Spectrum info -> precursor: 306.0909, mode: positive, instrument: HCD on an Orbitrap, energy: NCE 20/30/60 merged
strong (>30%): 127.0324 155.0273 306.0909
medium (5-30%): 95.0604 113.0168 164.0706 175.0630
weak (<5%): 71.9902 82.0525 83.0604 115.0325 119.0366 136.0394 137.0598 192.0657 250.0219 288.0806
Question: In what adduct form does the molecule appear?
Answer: [M+H]+
Question: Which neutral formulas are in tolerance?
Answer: C14H15N3O3S (+0.7 ppm), C14H13ClFN5 (-2.4 ppm), C9H16ClN7OS (+3.5 ppm); 29 CHNOPSFCl formulas within 5 ppm
Question: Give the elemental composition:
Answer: C14H15N3O3S
Question: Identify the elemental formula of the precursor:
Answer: C14H16N3O3S+
Question: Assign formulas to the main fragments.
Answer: 175.0630 C10H9NO2+; 164.0706 C9H10NO2+; 155.0273 C6H7N2OS+; 127.0324 C5H7N2S+; 119.0366 C7H5NO+; 113.0168 C4H5N2S+; 83.0604 C4H7N2+; 82.0525 C4H6N2+
Question: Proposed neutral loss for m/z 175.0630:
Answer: C4H7N2OS
Question: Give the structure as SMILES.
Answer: c1(SCC(=O)Nc2ccc3c(c2)OCCO3)nccn1C
